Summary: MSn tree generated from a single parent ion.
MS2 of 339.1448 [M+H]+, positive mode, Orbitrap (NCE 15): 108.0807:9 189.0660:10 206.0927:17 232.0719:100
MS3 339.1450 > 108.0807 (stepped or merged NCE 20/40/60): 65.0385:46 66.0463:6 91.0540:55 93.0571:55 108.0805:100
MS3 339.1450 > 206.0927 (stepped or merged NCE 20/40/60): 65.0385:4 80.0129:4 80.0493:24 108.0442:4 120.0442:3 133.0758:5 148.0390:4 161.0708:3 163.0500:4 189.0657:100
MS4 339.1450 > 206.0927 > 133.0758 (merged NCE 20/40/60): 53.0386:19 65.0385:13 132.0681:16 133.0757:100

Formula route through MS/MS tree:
C18H19N4O3+ -(C11H9N3O3)-> C7H10N+
C18H19N4O3+ -(C8H7NO)-> C10H12N3O2+ -(C2H3NO2)-> C8H9N2+
- Give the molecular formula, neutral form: C18H18N4O3
- Proposed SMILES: Cc1cccc(NC(=O)NCCn2nc(-c3ccco3)ccc2=O)c1
